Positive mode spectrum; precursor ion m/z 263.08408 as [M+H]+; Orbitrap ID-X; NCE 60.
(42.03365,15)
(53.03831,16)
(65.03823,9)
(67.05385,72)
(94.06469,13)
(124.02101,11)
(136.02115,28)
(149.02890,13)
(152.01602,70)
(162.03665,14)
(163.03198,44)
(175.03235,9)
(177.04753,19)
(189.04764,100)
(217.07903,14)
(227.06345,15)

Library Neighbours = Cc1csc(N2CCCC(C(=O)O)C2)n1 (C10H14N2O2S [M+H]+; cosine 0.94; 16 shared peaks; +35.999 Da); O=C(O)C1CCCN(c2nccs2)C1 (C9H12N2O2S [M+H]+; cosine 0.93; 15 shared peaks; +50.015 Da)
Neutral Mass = 262.0776
Candidate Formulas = C12H16ClFO3 (-1.5 ppm), C13H14N2O2S (-3.0 ppm), C13H11F5 (-4.9 ppm); 16 CHNOPSFCl formulas within 5 ppm
Formula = C13H14N2O2S
Fragments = 227.06345 C13H11N2S+, 189.04764 C10H9N2S+, 177.04753 C9H9N2S+, 163.03198 C8H7N2S+, 136.02115 C7H6NS+, 67.05385 C5H7+, 53.03831 C4H5+, 42.03365 C2H4N+
Smiles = O=C(O)C1CCCN(c2nc3ccccc3s2)C1
